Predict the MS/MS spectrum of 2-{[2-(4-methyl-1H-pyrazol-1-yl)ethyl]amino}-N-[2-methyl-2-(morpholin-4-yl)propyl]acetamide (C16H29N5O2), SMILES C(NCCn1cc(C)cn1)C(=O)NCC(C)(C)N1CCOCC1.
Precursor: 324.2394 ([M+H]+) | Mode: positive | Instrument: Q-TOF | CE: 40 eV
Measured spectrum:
|m/z (Th)|rel_int|assignment|
|:---|:---|:---|
|72.0446|142|C3H6NO+|
|72.0806|91|C4H10N+|
|83.0605|382|C4H7N2+|
|84.0440|21|C4H6NO+|
|84.0808|174|C5H10N+|
|88.0759|84|C4H10NO+|
|98.0969|47|C6H12N+|
|100.0760|202|C5H10NO+|
|109.0761|115|C6H9N2+|
|111.0916|29|C6H11N2+|
|112.0978|47|C6H12N2+|
|138.1034|999|C7H12N3+|
|142.1234|62|C8H16NO+|
|155.1187|310|C8H15N2O+|
|226.1998|63||
|237.1721|65|C12H21N4O+|
